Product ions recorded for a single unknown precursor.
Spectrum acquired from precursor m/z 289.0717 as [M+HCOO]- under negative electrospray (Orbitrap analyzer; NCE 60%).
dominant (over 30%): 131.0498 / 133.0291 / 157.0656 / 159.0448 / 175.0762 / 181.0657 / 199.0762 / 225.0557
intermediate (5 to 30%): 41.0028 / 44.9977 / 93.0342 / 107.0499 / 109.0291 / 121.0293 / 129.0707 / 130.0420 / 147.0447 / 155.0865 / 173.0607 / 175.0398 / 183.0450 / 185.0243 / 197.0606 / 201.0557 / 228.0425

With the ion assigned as [M+HCOO]-, the free molecule has mass 289.0717 - 44.9982 = 244.0735.
We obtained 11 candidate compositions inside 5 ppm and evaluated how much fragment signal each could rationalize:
C14H12O4 -0.3 ppm, 96%
C12H14F2OS +0.6 ppm, 75%
C6H14ClFN4O3 -1.4 ppm, 85%
C9H13ClN4O2 +3.3 ppm, 61%
C8H13N4O3P +4.0 ppm, 80%
Top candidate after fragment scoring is C14H12O4 at -0.3 ppm with RDBE 9.
Peak-by-peak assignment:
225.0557 C14H9O3-, loss of CH4O3
199.0762 C13H11O2-, loss of C2H2O4
197.0606 C13H9O2-, loss of C2H4O4
181.0657 C13H9O-, loss of C2H4O5
133.0291 C8H5O2-, loss of C7H8O4
109.0291 C6H5O2-, loss of C9H8O4
107.0499 C7H7O-, loss of C8H6O5
93.0342 C6H5O-, loss of C9H8O5
Confirmed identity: Gnetol, C14H12O4, Oc1cc(O)cc(C=Cc2c(O)cccc2O)c1
How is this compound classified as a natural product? Shikimates and Phenylpropanoids; Stilbenoids
